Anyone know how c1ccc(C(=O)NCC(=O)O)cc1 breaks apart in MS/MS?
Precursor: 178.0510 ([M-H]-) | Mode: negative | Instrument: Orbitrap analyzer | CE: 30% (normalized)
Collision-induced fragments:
BIG PEAKS [> 30 %]	134.0608 [C8H8NO-]
MID-SIZE PEAKS [5–30 %]	56.0137 [C2H2NO-], 132.0452 [C8H6NO-], 178.0507 [C9H8NO3-]
SMALL PEAKS [≤ 5 %]	41.9981 [CNO-]
